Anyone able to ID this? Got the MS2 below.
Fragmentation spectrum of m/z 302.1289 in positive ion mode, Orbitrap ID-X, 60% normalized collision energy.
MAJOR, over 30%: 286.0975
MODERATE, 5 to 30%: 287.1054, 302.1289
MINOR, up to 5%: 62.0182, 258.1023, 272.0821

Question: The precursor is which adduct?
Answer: [M+H]+
Question: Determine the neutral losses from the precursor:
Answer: CH3 (a methyl radical) to 287.1054
Question: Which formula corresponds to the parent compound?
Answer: C19H15N3O
Question: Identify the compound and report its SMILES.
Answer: CN1C2=C3N=c4ccccc4=C3CCN2C(=O)c2ccccc21
Question: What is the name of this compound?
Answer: Dehydroevodiamine
Question: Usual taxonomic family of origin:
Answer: Rutaceae
